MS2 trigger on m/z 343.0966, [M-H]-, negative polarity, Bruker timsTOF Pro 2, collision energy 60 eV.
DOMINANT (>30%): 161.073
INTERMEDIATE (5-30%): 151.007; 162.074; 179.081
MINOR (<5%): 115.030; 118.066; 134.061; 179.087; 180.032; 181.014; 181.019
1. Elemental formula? C17H17ClN4O2
2. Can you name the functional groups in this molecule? amide; lactam; benzene ring; imidazole; aryl chloride
3. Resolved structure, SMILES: O=C1NC2(C(=O)NCc3nc4cc(Cl)ccc4[nH]3)CC3CC1C2C3
